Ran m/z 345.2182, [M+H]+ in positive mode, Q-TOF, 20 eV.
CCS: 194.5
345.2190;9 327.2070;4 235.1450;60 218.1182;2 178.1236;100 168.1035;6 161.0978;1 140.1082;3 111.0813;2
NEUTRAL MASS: 344.2100
CANDIDATE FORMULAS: C18H33O4P (-2.1 ppm), C20H28N2O3 (+2.7 ppm), C16H32F3O2P (+5.0 ppm); 27 CHNOPSFCl formulas within 10 ppm
FORMULA: C20H28N2O3
FRAGMENTS: 327.2070 C20H27N2O2+; 235.1450 C13H19N2O2+; 178.1236 C11H16NO+; 168.1035 C9H14NO2+
GROUPS: amide, methoxy, benzene ring, pyrrolidine
SMILES: COc1ccc(C2CCN(C(=O)CNC(=O)CC3CCCC3)C2)cc1
